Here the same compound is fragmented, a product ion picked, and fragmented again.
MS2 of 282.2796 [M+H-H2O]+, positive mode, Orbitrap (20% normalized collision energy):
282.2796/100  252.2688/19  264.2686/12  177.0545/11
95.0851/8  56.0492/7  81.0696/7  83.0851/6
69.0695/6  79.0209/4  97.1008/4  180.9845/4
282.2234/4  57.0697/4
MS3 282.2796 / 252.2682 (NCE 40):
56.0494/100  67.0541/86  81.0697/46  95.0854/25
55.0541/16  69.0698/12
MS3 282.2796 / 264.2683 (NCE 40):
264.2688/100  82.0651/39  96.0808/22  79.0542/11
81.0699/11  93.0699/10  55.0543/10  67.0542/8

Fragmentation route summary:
C18H36NO+, minus CH2O gives C17H34N+
C18H36NO+, minus H2O gives C18H34N+
Formula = C18H37NO2
Class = Organonitrogen compounds / Amines
Name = sphingosine
Smiles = CCCCCCCCCCCCCC=CC(O)C(N)CO
Reported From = Homo sapiens
